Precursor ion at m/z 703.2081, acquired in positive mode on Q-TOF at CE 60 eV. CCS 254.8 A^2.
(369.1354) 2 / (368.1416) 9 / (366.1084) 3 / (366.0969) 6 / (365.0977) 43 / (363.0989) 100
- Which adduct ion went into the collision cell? [2M+Na]+
- Which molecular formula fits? C18H17ClN4O
- The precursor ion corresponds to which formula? C36H34Cl2N8NaO2+
- Top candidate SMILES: O=C(c1ccnc2cc(Cl)ccc12)N1CCCC1Cn1cccn1
